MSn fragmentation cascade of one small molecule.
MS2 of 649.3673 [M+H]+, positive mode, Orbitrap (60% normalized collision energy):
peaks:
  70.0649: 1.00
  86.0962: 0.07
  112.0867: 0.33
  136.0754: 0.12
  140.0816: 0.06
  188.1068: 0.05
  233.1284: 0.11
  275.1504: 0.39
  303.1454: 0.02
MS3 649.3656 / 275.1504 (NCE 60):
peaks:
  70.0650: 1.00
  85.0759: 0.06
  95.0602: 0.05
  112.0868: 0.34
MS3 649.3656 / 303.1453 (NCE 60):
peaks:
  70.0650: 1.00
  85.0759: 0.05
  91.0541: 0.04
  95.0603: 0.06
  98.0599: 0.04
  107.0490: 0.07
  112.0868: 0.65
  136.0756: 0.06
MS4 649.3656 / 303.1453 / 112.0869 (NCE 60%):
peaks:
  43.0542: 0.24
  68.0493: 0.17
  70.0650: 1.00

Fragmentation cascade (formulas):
C30H49N8O8+, minus C16H30N4O6 gives C14H19N4O2+
C30H49N8O8+, minus C15H30N4O5 gives C15H19N4O3+, minus C10H9NO3 gives C5H10N3+
formula	C30H48N8O8
class	Organic Polymers > Polypeptides
name	proctolin
smiles	Oc1ccc(CC(NC(=O)C(N)CCCN=C(N)N)C(=O)NC(CC(C)C)C(=O)N2CCCC2C(=O)NC(C(=O)O)C(C)O)cc1
